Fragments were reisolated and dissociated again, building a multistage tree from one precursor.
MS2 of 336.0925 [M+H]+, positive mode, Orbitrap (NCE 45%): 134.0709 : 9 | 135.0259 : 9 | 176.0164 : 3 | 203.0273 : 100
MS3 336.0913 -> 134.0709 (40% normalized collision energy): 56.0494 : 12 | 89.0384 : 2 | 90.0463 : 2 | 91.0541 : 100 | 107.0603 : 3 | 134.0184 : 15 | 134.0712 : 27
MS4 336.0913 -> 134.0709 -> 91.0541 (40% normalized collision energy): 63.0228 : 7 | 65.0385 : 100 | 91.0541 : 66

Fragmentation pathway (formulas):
C17H14N5OS+ -(C10H6N2OS)-> C7H8N3+ -(HN3)-> C7H7+
1. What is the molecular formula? C17H13N5OS
2. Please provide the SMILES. Cc1cn2nc(C(=O)Nc3nc(-c4ccccc4)cs3)ccc2n1
